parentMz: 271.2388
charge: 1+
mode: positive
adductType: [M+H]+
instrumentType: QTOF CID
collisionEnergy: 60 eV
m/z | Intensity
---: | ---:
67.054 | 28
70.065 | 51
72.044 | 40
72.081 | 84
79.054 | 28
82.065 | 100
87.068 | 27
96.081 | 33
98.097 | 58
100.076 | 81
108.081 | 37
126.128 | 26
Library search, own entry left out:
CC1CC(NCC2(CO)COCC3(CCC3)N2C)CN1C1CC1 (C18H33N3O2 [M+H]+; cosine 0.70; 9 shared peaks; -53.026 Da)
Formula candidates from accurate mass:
C15H30N2O2 (+2.9 ppm)
Molecular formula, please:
C15H30N2O2
What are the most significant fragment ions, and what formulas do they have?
100.076 C5H10NO+; 98.097 C6H12N+; 82.065 C5H8N+; 72.081 C4H10N+; 70.065 C4H8N+
Groups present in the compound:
amide, secondary amine
Predicted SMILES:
CCNC(=O)C(C)(C)CNC1CC(C)(C)OC1(C)C
